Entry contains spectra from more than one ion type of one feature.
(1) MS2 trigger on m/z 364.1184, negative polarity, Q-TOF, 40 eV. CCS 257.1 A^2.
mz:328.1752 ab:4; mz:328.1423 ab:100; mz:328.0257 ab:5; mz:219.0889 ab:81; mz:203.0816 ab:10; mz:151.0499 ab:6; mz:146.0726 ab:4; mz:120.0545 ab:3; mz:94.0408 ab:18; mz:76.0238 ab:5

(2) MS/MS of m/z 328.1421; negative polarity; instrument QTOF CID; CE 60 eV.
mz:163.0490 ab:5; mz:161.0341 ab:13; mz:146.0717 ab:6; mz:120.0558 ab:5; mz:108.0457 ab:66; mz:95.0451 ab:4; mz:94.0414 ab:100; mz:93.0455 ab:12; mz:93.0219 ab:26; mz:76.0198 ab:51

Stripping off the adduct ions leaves 329.1490 from 364.1184 as [M+Cl]-, 329.1494 from 328.1421 as [M-H]-.
{"formula": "C16H19N5O3", "fragments": "from the [M-H]- precursor, 161.0341 C8H5N2O2-, 108.0457 C6H6NO-, 94.0414 C4H4N3-, 93.0455 C5H5N2-, 76.0198 C5H2N-", "smiles": "c1nc(OC)ccc1C(=O)NC1CCOCC1Nc1ccncn1", "name": "6-methoxy-N-[(3S,4S)-3-[(pyrimidin-4-yl)amino]oxan-4-yl]pyridine-3-carboxamide"}
